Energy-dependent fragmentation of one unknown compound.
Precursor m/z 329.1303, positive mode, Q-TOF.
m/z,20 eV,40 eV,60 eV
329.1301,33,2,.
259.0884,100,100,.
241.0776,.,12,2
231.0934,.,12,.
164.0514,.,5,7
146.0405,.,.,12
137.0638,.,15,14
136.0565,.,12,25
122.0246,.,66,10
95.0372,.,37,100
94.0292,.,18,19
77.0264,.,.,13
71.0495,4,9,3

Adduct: [M+H]+
Fragments: 259.0884 C14H12FN2O2+, 241.0776 C14H10FN2O+, 231.0934 C13H12FN2O+, 146.0405 C9H5FN+, 137.0638 C8H8FN+, 136.0565 C8H7FN+, 94.0292 C5H4NO+, 77.0264 C5H3N+
Formula: C18H17FN2O3
Name: 4-fluoro-1-[2-(oxolan-3-yloxy)pyridine-4-carbonyl]-2,3-dihydro-1H-indole
Smiles: N1(C(=O)c2ccnc(OC3CCOC3)c2)CCc2c(F)cccc21
